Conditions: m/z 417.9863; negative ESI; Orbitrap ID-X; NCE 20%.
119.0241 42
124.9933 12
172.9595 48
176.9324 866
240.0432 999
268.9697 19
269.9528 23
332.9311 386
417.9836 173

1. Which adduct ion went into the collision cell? [M-H]-
2. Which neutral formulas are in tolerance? C15H15Cl2N3O3S2 (+0.9 ppm), C16H10ClF4N3S2 (-1.2 ppm), C9H7ClF4N7O4P (+3.3 ppm), C12H6N9O5PS (-3.4 ppm); 128 CHNOPSFCl formulas within 5 ppm
3. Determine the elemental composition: C15H15Cl2N3O3S2
4. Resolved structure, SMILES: C(=O)(NCCC)NS(=O)(=O)c1cnccc1Sc1ccc(Cl)c(Cl)c1
5. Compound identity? 1-[[4-[(3,4-dichlorophenyl)thio]-3-pyridinyl]sulfonyl]-3-propylurea
